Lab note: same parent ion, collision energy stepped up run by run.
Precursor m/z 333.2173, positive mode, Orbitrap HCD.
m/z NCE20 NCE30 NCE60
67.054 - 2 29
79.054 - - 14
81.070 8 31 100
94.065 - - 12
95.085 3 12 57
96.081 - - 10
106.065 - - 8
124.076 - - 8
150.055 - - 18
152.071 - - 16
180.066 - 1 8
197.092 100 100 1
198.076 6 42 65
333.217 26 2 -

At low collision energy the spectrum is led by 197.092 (C9H13N2O3+); at high energy, 81.070 (C6H9+) takes over.
Q: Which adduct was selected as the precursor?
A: [M+H]+
Q: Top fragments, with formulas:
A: 197.092 C9H13N2O3+, 152.071 C8H10NO2+, 150.055 C8H8NO2+, 95.085 C7H11+, 94.065 C6H8N+, 81.070 C6H9+, 79.054 C6H7+, 67.054 C5H7+
Q: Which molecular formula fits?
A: C19H28N2O3
Q: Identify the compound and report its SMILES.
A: O=C(NC1CCC2CCCCC2C1)c1coc(C2CCOCC2)n1
